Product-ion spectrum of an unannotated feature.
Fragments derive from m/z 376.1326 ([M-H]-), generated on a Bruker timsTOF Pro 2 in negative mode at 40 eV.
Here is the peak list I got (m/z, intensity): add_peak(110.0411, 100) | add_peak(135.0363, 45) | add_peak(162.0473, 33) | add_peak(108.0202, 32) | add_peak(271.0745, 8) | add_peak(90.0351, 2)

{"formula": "C19H16FN7O", "smiles": "O=C(Nc1ccn(CCc2ccncc2)n1)c1cnn(-c2ccc(F)cc2)n1"}
